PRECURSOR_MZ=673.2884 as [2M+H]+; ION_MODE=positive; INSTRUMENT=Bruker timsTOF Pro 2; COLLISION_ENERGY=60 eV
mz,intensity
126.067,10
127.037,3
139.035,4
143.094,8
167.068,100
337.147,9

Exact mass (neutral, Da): 336.1398. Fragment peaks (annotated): 337.147 C16H19F2N4O2+, 143.094 C5H11N4O+, 139.035 C8H5F2+. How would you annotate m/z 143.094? C5H11N4O+. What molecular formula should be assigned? C16H18F2N4O2. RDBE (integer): 9. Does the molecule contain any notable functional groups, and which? amide, benzene ring, aryl fluoride. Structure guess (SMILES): O=C(NCCCc1nc(=O)[nH][nH]1)C1(c2ccc(F)cc2F)CCC1.
